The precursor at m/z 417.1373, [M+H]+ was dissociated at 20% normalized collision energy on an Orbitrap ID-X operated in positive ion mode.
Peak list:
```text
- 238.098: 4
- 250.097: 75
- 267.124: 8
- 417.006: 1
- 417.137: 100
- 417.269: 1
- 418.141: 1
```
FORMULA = C23H20N4O2S
SMILES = O=C(CSc1ccccc1)N1CCc2nc3cc(-c4ccccc4)[nH]n3c(=O)c2C1
